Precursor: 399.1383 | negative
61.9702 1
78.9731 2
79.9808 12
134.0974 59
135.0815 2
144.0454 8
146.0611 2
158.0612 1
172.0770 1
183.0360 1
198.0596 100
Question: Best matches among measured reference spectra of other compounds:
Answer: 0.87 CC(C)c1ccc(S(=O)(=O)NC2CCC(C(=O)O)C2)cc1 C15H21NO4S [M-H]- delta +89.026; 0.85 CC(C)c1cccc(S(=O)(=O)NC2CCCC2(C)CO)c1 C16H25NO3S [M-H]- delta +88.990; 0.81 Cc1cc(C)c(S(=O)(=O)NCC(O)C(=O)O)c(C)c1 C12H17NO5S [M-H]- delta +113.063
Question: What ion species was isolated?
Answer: [M-H]-
Question: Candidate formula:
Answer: C21H24N2O4S
Question: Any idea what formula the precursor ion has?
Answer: C21H23N2O4S-
Question: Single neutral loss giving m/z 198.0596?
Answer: C12H11NO2
Question: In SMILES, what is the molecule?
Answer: CC(C)c1cccc(S(=O)(=O)NC(=O)CCC2Cc3ccccc3NC2=O)c1
Question: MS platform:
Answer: Orbitrap ID-X
Question: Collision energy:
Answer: NCE 60%
